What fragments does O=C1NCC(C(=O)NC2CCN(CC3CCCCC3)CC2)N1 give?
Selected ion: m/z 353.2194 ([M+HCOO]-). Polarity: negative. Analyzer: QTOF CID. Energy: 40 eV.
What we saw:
250.1926;6(C14H24N3O-)  277.1791;5  278.1891;100(C15H24N3O2-)
307.2148;15(C16H27N4O2-)
CCS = 196.6
